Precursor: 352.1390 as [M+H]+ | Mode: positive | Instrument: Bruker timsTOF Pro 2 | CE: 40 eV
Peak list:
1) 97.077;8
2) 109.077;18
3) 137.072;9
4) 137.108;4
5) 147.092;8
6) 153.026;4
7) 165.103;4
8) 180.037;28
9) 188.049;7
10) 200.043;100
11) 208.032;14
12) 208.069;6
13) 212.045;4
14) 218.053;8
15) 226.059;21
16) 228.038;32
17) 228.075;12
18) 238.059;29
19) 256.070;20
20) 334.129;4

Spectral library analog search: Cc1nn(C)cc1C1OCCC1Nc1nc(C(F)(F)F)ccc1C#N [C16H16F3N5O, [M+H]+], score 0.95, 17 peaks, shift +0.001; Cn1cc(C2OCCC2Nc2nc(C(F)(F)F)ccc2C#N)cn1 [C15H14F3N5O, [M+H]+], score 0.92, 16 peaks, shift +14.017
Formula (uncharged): C16H16F3N5O
Fragmentation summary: 238.059 C11H7F3N3+, 228.038 C9H5F3N3O+, 226.059 C10H7F3N3+, 200.043 C8H5F3N3+, 180.037 C8H4F2N3+
2D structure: Cc1c(C2OCCC2Nc2nc(C(F)(F)F)ccc2C#N)cnn1C
